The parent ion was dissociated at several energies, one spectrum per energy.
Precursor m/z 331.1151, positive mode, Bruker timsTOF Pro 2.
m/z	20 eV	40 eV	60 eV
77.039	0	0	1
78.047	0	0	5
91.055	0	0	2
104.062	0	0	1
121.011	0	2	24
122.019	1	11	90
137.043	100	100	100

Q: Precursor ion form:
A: [M+H]+
Q: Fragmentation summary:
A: 137.043 C8H9S+; 122.019 C7H6S+; 121.011 C7H5S+
Q: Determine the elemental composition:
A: C14H22N2O3S2
Q: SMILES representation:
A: C1COCCN1S(=O)(=O)CCNCc1ccc(SC)cc1
Q: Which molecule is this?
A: {[4-(methylsulfanyl)phenyl]methyl}[2-(morpholine-4-sulfonyl)ethyl]amine
